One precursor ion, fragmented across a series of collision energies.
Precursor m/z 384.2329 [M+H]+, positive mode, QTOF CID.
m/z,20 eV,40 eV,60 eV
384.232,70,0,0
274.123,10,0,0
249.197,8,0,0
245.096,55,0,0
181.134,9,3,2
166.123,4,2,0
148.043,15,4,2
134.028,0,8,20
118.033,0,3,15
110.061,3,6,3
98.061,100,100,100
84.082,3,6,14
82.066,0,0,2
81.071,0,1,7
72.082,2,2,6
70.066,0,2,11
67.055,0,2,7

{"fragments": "148.043 C5H10NO2S+; 134.028 C4H8NO2S+; 118.033 C4H8NOS+; 98.061 C5H8NO+; 84.082 C5H10N+; 70.066 C4H8N+", "formula": "C19H33N3O3S", "smiles": "O=C(NC1CC1C1CCCCC1)N1CCC(S(=O)(=O)N2CCCC2)CC1"}
